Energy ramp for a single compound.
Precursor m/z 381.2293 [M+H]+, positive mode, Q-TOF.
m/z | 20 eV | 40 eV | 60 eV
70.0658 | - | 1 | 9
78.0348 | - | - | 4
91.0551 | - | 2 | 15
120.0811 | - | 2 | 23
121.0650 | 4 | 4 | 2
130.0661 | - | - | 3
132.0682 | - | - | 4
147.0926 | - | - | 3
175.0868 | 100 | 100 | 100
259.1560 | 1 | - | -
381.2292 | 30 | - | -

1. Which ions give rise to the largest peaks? 175.0868 C10H11N2O+, 120.0811 C8H10N+, 91.0551 C7H7+
2. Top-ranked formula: C22H28N4O2
3. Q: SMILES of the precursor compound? COc1ccccc1CN1CCN(C(=O)c2ccc(N3CCCC3)nc2)CC1
